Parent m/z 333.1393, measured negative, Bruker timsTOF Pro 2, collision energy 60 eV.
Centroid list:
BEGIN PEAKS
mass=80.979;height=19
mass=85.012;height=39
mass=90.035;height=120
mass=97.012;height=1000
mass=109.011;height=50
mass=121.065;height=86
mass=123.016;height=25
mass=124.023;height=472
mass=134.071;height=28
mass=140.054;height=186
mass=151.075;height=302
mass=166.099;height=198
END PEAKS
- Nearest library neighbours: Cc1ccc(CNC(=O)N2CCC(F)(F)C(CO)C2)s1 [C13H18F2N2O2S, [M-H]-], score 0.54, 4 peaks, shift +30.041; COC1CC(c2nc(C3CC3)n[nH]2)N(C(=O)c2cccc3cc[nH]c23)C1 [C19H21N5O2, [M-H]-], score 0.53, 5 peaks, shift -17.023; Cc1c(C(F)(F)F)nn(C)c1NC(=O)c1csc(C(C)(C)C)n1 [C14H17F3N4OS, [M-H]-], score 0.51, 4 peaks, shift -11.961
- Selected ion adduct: [M-H]-
- Monoisotopic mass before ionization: 334.1463
- Formulas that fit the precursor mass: C16H22N4O2S (+0.7 ppm), C18H23ClN2O2 (+5.3 ppm), C13H21ClF2N6 (-5.5 ppm), C12H24F2O8 (+7.9 ppm); 52 CHNOPSFCl formulas within 10 ppm
- What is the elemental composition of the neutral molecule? C16H22N4O2S
- Fragment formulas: 166.099 C8H12N3O-; 140.054 C7H10NS-; 124.023 C6H6NS-; 97.012 C5H5S-; 90.035 C6H4N-
- Translate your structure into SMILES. Cc1ccc(CN(C)C(=O)Nc2cc(C3CCCO3)nn2C)s1
